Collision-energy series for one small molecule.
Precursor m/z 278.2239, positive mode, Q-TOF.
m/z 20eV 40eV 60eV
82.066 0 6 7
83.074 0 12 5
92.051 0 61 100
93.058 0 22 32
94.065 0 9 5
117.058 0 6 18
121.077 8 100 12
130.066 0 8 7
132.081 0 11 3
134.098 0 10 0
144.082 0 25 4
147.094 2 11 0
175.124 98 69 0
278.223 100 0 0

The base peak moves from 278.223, C16H28N3O+, at the lowest energy to 92.051, C6H6N+, at the highest.
ADDUCT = [M+H]+
FRAGMENTS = 175.124 C11H15N2+, 147.094 C9H11N2+, 144.082 C10H10N+, 132.081 C9H10N+, 121.077 C7H9N2+, 117.058 C8H7N+, 92.051 C6H6N+, 83.074 C5H9N+
FORMULA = C16H27N3O
SMILES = c1ccnc(CN2CCC(NCC(C)(O)CC)CC2)c1
NAME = 2-methyl-1-({1-[(pyridin-2-yl)methyl]piperidin-4-yl}amino)butan-2-ol
